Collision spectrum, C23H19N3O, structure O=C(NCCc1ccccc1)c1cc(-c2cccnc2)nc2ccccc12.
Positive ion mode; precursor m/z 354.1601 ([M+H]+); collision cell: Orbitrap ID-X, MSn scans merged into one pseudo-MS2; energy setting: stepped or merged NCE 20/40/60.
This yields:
Mass               Relative intensity
151.0542           6
169.0648           7
177.0574           5
178.0652           11
181.0760           6
205.0761           93
206.0839           100
209.0709           10
210.0787           9
250.0974           14
262.0973           15
354.1601           61
